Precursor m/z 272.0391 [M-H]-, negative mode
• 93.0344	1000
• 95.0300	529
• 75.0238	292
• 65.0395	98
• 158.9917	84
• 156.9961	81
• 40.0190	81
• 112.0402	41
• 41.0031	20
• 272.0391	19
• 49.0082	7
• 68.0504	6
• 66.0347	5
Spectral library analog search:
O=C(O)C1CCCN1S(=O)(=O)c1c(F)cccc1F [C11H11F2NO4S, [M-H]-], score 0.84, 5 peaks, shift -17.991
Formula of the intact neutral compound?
C11H12FNO4S
Structure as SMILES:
O=C(O)C1CCCN1S(=O)(=O)c1ccccc1F
Instrument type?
Orbitrap ID-X, MSn scans merged into one pseudo-MS2
CE:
NCE 15/20/40/60 merged
